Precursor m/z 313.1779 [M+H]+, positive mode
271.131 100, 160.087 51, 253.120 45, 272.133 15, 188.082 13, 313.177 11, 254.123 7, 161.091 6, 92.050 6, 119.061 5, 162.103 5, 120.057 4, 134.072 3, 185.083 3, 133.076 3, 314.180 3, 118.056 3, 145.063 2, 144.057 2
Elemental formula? C16H20N6O
Canonical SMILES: Cc1cc(C(=O)Nc2ccnn2C(C)C)c2c(C)nn(C)c2n1
Identify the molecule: 1,3,6-trimethyl-N-[1-(propan-2-yl)-1H-pyrazol-5-yl]-1H-pyrazolo[3,4-b]pyridine-4-carboxamide
Instrument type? Bruker timsTOF Pro 2
CE: 20/40/60 eV combined
CCS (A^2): 181.3
